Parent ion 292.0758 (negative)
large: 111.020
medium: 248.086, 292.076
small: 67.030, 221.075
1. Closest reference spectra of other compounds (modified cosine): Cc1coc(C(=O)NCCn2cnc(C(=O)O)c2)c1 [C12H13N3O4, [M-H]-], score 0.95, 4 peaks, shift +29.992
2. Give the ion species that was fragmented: [M-H]-
3. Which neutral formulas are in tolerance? C16H11F4N (+1.1 ppm), C13H15N3O3S (-1.1 ppm), C10H13F2N3O5 (+2.6 ppm), C9H18ClF2NO5 (-3.7 ppm), C8H18F3N3OS2 (-4.3 ppm); 24 CHNOPSFCl formulas within 5 ppm
4. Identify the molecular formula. C13H15N3O3S
5. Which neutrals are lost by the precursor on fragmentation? CO2 (carbon dioxide) to 248.086
6. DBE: 8
7. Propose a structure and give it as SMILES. CCc1ccc(C(=O)NCCn2cnc(C(=O)O)c2)s1
8. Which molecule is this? 1-{2-[(5-ethylthiophen-2-yl)formamido]ethyl}-1H-imidazole-4-carboxylic acid
9. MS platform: Orbitrap ID-X
10. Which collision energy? NCE 15
